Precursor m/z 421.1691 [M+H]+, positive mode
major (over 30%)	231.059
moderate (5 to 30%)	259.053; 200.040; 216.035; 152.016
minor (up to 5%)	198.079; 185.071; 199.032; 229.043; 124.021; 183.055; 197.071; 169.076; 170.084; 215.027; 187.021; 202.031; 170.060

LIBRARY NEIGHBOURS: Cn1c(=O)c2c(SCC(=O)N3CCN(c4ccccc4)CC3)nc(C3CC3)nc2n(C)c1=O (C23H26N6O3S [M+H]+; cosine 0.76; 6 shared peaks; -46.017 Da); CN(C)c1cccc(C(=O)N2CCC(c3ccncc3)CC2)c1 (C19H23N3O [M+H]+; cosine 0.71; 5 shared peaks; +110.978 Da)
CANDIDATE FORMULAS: C23H24N4O2S (-0.4 ppm), C17H31F3O4S2 (+0.6 ppm), C10H23F3N10O3S (-2.2 ppm), C22H28O6S (+2.8 ppm); 87 CHNOPSFCl formulas within 5 ppm
FORMULA: C23H24N4O2S
FRAGMENTS: 259.053 C13H11N2O2S+, 231.059 C12H11N2OS+, 200.040 C11H8N2S+
GROUPS: amide, methoxy, aniline nitrogen, thioether, benzene ring, piperazine
SMILES: COc1ccccc1-c1ccc(SCC(=O)N2CCN(c3ccccc3)CC2)nn1
INSTRUMENT: Orbitrap ID-X
COLLISION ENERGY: NCE 60
